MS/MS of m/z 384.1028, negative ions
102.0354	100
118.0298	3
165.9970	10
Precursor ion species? [M-H]-
How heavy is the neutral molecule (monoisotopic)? 385.1096
Formula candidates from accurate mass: C27H15NO2 (-0.5 ppm), C18H17FN5O2P (-0.8 ppm), C19H19N3O4S (+1.2 ppm), C12H13F6N7O (+3.9 ppm); 134 CHNOPSFCl formulas within 10 ppm
Which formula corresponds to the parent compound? C19H19N3O4S
Precursor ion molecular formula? C19H18N3O4S-
For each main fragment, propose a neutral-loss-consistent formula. 165.9970 C7H4NO2S-; 102.0354 C7H4N-
Proposed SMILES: N#Cc1cccc(S(=O)(=O)NC(C(=O)N2CCOCC2)c2ccccc2)c1
Instrument: Bruker timsTOF Pro 2
Which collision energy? 60 eV
CCS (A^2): 185.2
